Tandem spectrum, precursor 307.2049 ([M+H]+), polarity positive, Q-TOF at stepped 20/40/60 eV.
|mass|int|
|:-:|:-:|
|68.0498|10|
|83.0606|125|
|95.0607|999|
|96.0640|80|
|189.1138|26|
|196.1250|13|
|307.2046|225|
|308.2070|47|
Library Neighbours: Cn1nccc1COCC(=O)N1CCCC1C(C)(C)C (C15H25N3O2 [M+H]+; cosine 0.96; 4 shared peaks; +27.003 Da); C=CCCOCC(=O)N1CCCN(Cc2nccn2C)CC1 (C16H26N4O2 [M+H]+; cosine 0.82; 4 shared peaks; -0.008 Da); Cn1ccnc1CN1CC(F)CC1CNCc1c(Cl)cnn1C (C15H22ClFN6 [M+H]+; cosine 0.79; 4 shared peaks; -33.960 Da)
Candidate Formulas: C15H23FN6 (+2.6 ppm), C15H31O4P (+5.3 ppm), C14H27FN2O4 (+7.0 ppm), C12H27FN6S (-8.4 ppm); 13 CHNOPSFCl formulas within 10 ppm
Formula: C15H23FN6
Rdbe: 7
Smiles: n1ccc(CN2CC(F)CC2CNCc2cncn2C)n1C
